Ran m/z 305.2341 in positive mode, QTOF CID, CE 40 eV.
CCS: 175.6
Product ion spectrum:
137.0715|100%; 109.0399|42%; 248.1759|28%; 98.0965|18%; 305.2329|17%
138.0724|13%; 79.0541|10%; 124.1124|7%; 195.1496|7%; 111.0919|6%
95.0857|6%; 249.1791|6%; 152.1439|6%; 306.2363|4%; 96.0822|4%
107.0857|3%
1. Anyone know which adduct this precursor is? [M+H]+
2. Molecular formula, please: C17H28N4O
3. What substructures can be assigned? amide; tertiary amine; pyrrolidine; pyrazole
4. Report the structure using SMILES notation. CCN1CCCC1C1CCCN1C(=O)c1cc(C)nn1CC
5. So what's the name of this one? 1-ethyl-1'-(1-ethyl-3-methyl-1H-pyrazole-5-carbonyl)-2,2'-bipyrrolidine
